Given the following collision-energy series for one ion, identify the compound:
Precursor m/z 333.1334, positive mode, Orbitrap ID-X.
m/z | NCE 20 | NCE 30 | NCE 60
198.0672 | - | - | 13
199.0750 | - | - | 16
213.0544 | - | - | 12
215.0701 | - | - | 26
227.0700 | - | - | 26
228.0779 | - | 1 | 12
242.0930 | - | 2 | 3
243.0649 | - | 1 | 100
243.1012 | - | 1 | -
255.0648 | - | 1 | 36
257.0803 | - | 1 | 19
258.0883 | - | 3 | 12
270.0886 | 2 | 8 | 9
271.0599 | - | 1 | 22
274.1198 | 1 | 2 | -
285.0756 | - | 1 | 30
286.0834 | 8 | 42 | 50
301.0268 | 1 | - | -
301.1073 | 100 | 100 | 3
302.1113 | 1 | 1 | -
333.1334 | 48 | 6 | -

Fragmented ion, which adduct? [M+H]+. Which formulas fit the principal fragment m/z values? 301.1073 C17H17O5+; 286.0834 C16H14O5+; 285.0756 C16H13O5+; 271.0599 C15H11O5+; 258.0883 C15H14O4+; 257.0803 C15H13O4+; 255.0648 C15H11O4+; 228.0779 C14H12O3+. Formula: C18H20O6. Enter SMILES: COC(=O)c1ccc(OC)c(-c2c(OC)cc(OC)cc2OC)c1.
